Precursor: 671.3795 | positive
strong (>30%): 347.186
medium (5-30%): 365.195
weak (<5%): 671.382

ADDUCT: [2M+Na]+
FORMULA: C19H24N4O
INSTRUMENT: Bruker timsTOF Pro 2
COLLISION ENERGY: stepped 20/40/60 eV
CCS: 270.2
